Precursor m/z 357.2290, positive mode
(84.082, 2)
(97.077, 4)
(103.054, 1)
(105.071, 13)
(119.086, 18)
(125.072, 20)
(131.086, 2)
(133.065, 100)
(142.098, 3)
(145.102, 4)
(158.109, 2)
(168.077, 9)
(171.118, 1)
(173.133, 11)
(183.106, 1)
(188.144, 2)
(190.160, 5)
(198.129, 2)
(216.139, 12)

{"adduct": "[M+H]+", "neutral_mass": "356.2212", "candidate_formulas": "C14H34Cl2N6 (-1.3 ppm), C20H28N4O2 (+1.4 ppm), C19H33ClN2O2 (-3.7 ppm), C15H28F4N4O (+5.1 ppm); 36 CHNOPSFCl formulas within 10 ppm", "formula": "C20H28N4O2", "groups": "urea; benzene ring; piperidine", "name": "2-(2,3-dimethylphenyl)-N-[3-(3-methyl-1,2,4-oxadiazol-5-yl)propyl]piperidine-1-carboxamide", "smiles": "Cc1noc(CCCNC(=O)N2CCCCC2c2cccc(C)c2C)n1", "instrument": "Bruker timsTOF Pro 2", "collision_energy": "40 eV", "ccs": "185.5"}
